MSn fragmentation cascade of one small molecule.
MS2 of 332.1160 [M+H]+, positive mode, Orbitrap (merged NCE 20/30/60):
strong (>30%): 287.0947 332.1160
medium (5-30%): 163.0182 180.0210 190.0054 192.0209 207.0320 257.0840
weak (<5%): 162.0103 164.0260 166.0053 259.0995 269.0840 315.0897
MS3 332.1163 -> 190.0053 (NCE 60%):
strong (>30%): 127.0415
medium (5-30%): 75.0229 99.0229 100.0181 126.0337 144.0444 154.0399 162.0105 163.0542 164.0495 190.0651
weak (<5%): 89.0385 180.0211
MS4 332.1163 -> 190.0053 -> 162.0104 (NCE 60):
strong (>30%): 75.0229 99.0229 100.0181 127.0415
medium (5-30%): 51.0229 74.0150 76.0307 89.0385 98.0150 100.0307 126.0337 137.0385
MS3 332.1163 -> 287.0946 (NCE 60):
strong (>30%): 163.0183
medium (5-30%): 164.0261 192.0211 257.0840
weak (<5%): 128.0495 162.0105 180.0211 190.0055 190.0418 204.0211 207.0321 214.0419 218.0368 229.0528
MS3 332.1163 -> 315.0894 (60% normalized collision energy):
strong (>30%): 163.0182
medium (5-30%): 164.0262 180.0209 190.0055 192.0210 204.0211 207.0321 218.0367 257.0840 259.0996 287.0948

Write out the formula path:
C17H19ClN3O2+ -(C7H14N2O)-> C10H5ClNO+ -(CO)-> C9H5ClN+
C17H19ClN3O2+ -(CH3NO)-> C16H16ClN2O+
C17H19ClN3O2+ -(H3N)-> C17H16ClN2O2+
Q: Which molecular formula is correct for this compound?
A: C17H18ClN3O2
Q: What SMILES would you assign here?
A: NC(=O)C1(NC(=O)c2ccc(Cl)c3ncccc23)CCCCC1
